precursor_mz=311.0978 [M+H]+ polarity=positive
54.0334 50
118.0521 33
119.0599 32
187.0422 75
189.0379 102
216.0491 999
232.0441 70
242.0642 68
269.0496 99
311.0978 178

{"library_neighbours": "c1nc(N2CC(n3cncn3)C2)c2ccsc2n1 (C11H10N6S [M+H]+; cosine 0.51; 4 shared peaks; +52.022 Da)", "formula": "C11H9F3N8", "smiles": "FC(F)(F)c1nnc2ccc(N3CC(n4nccn4)C3)nn12", "instrument": "Orbitrap ID-X", "collision_energy": "NCE 45"}
